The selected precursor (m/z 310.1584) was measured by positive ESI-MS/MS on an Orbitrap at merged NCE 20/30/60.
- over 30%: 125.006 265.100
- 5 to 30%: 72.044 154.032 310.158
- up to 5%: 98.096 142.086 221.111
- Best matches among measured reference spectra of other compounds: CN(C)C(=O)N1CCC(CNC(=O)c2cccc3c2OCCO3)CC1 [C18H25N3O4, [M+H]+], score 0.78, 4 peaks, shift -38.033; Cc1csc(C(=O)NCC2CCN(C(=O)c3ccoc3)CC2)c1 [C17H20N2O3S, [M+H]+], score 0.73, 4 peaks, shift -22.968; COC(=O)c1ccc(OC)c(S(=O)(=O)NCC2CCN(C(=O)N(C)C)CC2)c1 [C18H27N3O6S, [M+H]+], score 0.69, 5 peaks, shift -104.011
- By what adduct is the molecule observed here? [M+H]+
- Exact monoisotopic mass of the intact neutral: 309.1511
- Formula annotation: C15H23N3O2S
- Exercise: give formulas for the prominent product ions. 265.100 C13H17N2O2S+; 154.032 C7H8NOS+; 125.006 C6H5OS+; 72.044 C3H6NO+
- What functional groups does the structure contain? amide, urea, piperidine, thiophene
- Connectivity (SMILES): Cc1csc(C(=O)NCC2CCN(C(=O)N(C)C)CC2)c1
